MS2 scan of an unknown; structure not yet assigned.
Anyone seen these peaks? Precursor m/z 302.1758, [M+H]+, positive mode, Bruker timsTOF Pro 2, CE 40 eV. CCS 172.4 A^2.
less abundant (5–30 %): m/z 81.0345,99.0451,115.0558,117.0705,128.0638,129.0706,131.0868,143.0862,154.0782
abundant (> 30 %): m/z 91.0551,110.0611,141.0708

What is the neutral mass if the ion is [M+H]+? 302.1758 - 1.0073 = 301.1685 Da.
The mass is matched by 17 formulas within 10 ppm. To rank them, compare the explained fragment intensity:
C18H23NO3 +2.4 ppm, 100%
C16H20FN5 -5.8 ppm, 90%
C12H24N5O2P +5.9 ppm, 72%
C11H20FN7O2 +7.5 ppm, 72%
C13H21F2N5O -9.6 ppm, 72%
Second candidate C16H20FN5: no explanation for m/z 81.0345. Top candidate C18H23NO3: C5H5O+.
Assigned: C18H23NO3; ppm error +2.4; rings + double bonds 8.
Going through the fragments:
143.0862 C11H11+, loss of C7H13NO3
141.0708 C11H9+, loss of C7H15NO3
128.0638 C10H8+, loss of C8H16NO3
110.0611 C6H8NO+, loss of C12H16O2
91.0551 C7H7+, loss of C11H17NO3; benzyl/tropylium
Fragments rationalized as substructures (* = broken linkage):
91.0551 *C(*)c1ccccc1
Final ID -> O=C(C1CC(O)C1)N1CC2(CCOCC2)C1c1ccccc1 | C18H23NO3
